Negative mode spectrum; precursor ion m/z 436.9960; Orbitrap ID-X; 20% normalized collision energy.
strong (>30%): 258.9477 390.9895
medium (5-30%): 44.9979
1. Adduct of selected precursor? [M+HCOO]-
2. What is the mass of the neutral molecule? 391.9982
3. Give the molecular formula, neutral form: C11H13IN4O4
4. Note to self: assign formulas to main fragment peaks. 390.9895 C11H12IN4O4-
5. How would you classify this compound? Nucleosides, nucleotides, and analogues / Pyrrolopyrimidine nucleosides and nucleotides
6. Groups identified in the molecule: alcohol, pyrimidine
7. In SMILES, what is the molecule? Nc1ncnc2c1c(I)cn2C1OC(CO)C(O)C1O
8. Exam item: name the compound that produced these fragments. 5-Iodotubercidin
